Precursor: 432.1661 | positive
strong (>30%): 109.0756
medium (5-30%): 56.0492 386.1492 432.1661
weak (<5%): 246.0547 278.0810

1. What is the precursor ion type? [M+H]+
2. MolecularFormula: C23H21N5O4
3. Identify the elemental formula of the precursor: C23H22N5O4+
4. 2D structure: COC(=O)c1cccc(C#Cc2cccc(NC(=O)N3CCn4nnc(CO)c4C3)c2)c1
5. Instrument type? Orbitrap ID-X
6. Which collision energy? NCE 15%
